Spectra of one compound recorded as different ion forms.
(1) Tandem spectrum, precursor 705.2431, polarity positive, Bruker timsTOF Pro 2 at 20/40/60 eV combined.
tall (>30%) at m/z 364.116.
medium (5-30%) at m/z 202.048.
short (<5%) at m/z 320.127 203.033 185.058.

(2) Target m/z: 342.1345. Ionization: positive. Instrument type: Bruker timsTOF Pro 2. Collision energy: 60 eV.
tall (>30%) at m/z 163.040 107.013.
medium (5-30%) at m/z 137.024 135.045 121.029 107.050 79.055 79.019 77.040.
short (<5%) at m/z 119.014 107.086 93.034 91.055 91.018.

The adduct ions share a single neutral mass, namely 341.1269 from 705.2431 as [2M+Na]+, 341.1272 from 342.1345 as [M+H]+.
formula: C19H19NO5
fragments: from the [2M+Na]+ precursor, 364.116 C19H19NNaO5+, 320.127 C18H19NNaO3+, 203.033 C11H7O4+, 202.048 C9H9NNaO3+
smiles: c1cc2c(c(C(=O)NC(C(=O)O)c3cc(C)cc(C)c3)c1)OCCO2
